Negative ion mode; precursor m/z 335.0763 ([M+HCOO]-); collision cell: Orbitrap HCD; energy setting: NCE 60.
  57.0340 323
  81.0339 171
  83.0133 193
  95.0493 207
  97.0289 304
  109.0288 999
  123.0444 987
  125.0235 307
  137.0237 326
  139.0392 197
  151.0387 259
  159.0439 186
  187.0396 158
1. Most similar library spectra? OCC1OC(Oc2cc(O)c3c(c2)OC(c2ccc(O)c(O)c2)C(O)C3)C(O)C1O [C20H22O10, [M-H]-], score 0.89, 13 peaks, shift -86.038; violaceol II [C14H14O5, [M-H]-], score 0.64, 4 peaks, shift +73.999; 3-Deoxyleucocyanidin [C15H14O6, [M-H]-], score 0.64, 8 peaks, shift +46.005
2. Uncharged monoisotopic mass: 290.0790
3. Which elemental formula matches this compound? C15H14O6
4. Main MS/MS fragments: 137.0237 C7H5O3-; 125.0235 C6H5O3-; 123.0444 C7H7O2-; 109.0288 C6H5O2-; 57.0340 C3H5O-
5. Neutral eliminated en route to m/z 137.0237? C9H10O5
6. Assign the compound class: Flavonoids / Flavans
7. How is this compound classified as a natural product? Shikimates and Phenylpropanoids / Flavonoids / Flavan-3-ols
8. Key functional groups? phenol; alcohol; benzene ring
9. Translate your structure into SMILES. Oc1cc(O)c2c(c1)OC(c1ccc(O)c(O)c1)C(O)C2
10. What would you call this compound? (+)-catechin
